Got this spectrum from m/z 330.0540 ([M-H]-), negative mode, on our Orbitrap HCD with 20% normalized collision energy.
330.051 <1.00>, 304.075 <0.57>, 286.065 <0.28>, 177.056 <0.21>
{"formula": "C17H14ClNO4", "fragments": "286.065 C16H13ClNO2-", "smiles": "O=C(O)c1cc(N2C(=O)C3C4C=CC(CC4)C3C2=O)ccc1Cl"}
